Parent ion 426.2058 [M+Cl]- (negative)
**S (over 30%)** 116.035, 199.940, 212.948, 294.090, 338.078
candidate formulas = C22H33NO5 (+1.3 ppm), C20H35F2NO2S (+1.9 ppm), C17H34ClF4N3 (-3.4 ppm), C16H34N5O4P (+4.0 ppm), C17H33F4NO4 (+4.7 ppm); 17 CHNOPSFCl formulas within 5 ppm
formula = C22H33NO5
class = Organoheterocyclic compounds > Naphthofurans
name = Berkedrimane A
smiles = CC(=O)NC(C(=O)OC1CCC(C)(C)C2CC=C3C(=O)OCC3C12C)C(C)C
instrument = Orbitrap ID-X
collision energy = 20% (normalized)
